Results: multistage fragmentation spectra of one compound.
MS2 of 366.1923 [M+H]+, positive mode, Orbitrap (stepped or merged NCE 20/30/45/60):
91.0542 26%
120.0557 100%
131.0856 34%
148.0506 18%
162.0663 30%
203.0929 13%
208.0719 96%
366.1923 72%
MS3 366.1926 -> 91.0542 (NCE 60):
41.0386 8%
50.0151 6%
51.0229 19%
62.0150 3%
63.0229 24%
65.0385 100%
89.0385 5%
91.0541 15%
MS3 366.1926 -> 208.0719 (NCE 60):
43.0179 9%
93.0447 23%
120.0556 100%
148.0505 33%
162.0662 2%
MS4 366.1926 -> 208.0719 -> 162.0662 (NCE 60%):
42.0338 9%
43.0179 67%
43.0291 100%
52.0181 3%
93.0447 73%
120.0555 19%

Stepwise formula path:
C20H24N5O2+ -(C13H17N5O2)-> C7H7+
- what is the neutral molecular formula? C20H23N5O2
- Best-matching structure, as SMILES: Cc1oc(-c2cnn(C)c2)nc1C(=O)N1CC(CN)C(c2ccccc2)C1
